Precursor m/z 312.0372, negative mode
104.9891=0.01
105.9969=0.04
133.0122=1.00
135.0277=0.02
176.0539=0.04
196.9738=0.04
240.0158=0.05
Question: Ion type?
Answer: [M-H]-
Question: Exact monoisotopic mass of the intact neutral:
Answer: 313.0442
Question: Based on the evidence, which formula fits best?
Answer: C13H15NO4S2
Question: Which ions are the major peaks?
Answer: 240.0158 C10H10NO2S2-, 196.9738 C8H5O2S2-, 133.0122 C8H5S-, 105.9969 C2H4NO2S-
Question: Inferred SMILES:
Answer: CC(C(=O)O)N(CC)S(=O)(=O)c1csc2ccccc12
Question: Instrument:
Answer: Bruker timsTOF Pro 2
Question: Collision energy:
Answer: 40 eV
Question: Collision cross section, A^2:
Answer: 167.5
